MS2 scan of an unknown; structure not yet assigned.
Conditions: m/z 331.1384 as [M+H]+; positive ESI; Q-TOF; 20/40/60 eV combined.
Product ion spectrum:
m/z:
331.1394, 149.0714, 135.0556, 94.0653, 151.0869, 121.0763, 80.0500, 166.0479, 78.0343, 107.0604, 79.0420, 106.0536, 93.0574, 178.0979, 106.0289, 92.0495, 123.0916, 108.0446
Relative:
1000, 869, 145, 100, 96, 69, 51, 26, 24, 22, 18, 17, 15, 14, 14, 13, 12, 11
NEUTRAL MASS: 330.1304
FORMULA: C14H17F3N4O2
SMILES: FC(F)(F)C1CN(C(=O)c2ccc(N(C)C)nc2)CC1C(N)=O
